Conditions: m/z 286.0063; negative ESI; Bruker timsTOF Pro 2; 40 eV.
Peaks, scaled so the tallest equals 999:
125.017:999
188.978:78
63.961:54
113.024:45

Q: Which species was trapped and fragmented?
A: [M-H]-
Q: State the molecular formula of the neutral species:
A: C10H10ClN3O3S
Q: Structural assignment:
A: c1cc(Cl)ccc1CS(=O)(=O)c1nnc(O)n1C
